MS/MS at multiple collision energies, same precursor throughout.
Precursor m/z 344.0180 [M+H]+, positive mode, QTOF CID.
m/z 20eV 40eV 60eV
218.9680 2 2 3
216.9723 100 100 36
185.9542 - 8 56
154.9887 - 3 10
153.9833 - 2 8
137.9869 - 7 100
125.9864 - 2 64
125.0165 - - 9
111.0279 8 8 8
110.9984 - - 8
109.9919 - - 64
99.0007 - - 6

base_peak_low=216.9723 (C8H6ClO3S+); base_peak_high=137.9869 (C7H3ClO+)
Fragments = 216.9723 C8H6ClO3S+, 185.9542 C7H3ClO2S+, 137.9869 C7H3ClO+
Formula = C14H14ClNO3S2
Smiles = CS(=O)(=O)c1cccc(Cl)c1C(=O)NCCc1cccs1
Name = 2-chloro-6-methanesulfonyl-N-[2-(thiophen-2-yl)ethyl]benzamide
